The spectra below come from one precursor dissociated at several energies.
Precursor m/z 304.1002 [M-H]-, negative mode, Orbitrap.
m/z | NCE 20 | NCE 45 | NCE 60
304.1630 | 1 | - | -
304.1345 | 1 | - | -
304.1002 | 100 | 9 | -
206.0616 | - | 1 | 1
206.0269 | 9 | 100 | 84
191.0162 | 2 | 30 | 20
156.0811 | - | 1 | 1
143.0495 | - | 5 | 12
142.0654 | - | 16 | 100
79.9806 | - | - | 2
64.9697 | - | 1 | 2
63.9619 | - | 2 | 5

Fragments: 206.0269 C10H8NO2S-; 191.0162 C10H7O2S-
Formula: C16H19NO3S
Smiles: O=S(=O)(NCC1(O)CCCC1)c1ccc2ccccc2c1
